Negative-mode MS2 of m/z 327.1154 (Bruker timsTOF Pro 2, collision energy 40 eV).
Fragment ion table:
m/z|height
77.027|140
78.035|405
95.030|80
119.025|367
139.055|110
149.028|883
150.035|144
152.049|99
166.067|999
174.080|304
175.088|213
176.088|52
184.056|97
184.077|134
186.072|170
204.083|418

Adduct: [M-H]-. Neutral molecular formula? C18H17FN2O3. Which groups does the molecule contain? carboxylic acid, amide, benzene ring, pyridine, aryl fluoride. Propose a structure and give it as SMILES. O=C(O)c1ccnc(C(=O)N(Cc2ccc(F)cc2)CC2CC2)c1.
